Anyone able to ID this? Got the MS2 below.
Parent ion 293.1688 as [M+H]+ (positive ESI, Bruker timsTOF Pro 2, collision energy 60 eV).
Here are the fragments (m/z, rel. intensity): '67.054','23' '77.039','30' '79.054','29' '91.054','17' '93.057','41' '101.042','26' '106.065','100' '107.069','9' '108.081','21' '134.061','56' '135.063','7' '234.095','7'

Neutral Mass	292.1609
Fragments	234.095 C13H16NOS+, 134.061 C8H8NO+, 108.081 C7H10N+, 106.065 C7H8N+, 101.042 C5H9S+, 91.054 C7H7+, 77.039 C6H5+, 67.054 C5H7+
Diagnostic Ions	77.039 = phenyl
Formula	C16H24N2OS
Rdbe	6
Groups	amide; aniline nitrogen; thioether; benzene ring
Smiles	Cc1cc(NC2CCSCC2)ccc1C(=O)NC(C)C
